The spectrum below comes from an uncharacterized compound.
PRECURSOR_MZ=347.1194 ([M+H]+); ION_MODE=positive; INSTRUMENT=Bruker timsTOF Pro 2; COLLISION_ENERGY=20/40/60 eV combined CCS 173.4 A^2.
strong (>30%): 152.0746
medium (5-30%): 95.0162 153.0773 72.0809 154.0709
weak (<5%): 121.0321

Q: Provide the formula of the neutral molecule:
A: C15H23ClN2O3S
Q: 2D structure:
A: CC(CS(C)(=O)=O)N(C)C(=O)NCCCc1ccc(Cl)cc1
Q: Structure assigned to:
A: 1-[3-(4-chlorophenyl)propyl]-3-(1-methanesulfonylpropan-2-yl)-3-methylurea
